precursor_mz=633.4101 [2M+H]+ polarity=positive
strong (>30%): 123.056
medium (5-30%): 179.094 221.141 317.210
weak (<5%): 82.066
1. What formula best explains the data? C16H24N6O
2. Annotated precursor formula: C32H49N12O2+
3. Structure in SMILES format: CC(C)n1cnnc1C1CCN(C(=O)c2cnn(C)c2C)CC1
4. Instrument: Bruker timsTOF Pro 2
5. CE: 60 eV
6. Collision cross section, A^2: 250.8
